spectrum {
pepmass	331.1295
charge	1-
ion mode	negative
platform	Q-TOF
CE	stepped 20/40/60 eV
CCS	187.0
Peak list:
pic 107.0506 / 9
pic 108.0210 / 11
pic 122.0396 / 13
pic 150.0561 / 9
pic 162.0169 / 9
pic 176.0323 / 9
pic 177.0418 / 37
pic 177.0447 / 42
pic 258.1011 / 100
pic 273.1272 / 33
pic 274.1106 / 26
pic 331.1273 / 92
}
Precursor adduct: [M-H]-
What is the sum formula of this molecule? C17H20N2O5
Predicted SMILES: COc1cc(C(=O)NC(C)Cc2ccco2)ccc1OCC(N)=O
Any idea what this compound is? 4-(carbamoylmethoxy)-N-[1-(furan-2-yl)propan-2-yl]-3-methoxybenzamide
